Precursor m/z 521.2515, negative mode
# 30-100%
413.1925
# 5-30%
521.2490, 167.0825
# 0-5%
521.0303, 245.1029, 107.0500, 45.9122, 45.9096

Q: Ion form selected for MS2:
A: [M-H]-
Q: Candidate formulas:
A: C27H34N6O5 (-0.6 ppm), C28H35FN6OS (+2.0 ppm), C24H41Cl2F5N2 (+4.0 ppm), C27H42F4OS2 (-4.9 ppm); 140 CHNOPSFCl formulas within 5 ppm
Q: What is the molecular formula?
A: C27H34N6O5
Q: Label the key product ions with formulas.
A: 413.1925 C20H25N6O4-; 167.0825 C8H11N2O2-
Q: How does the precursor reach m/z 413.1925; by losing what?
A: C7H8O
Q: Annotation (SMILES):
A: COc1cc2nc(N3CCN(C(=O)OCc4ccccc4)C(C(=O)NC(C)(C)C)C3)nc(N)c2cc1OC
Q: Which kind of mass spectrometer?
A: Orbitrap ID-X
Q: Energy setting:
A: NCE 20
